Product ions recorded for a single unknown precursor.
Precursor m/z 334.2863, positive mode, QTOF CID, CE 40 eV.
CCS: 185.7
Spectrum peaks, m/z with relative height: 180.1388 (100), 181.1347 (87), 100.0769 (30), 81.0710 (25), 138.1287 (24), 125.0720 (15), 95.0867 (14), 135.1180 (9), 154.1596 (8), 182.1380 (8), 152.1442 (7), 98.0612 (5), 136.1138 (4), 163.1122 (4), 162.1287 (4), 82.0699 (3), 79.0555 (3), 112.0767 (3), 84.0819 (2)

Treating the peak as [M+H]+ leaves a neutral of 334.2863 - 1.0073 = 333.2790 Da.
6 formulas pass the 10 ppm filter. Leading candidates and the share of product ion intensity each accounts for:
C17H36FN3O2 -0.4 ppm, 14%
C18H40NO2P -1.9 ppm, 11%
C20H35N3O +3.0 ppm, 97%
C13H32FN9 +7.7 ppm, 52%
C13H32FN9 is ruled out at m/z 181.1347, a fragment that C20H35N3O explains as C10H17N2O+.
Highest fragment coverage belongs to C20H35N3O, which deviates by +3.0 ppm and has RDBE 5.
Key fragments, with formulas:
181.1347 C10H17N2O+, loss of C10H19N
180.1388 C11H18NO+, loss of C9H18N2
138.1287 C9H16N+, loss of C11H20N2O
100.0769 C5H10NO+, loss of C15H26N2
81.0710 C6H9+, loss of C14H27N3O
ID: C=C(C)CN1CCC(NC(=O)N2CCCC2C2CCCCC2)CC1  FORMULA: C20H35N3O
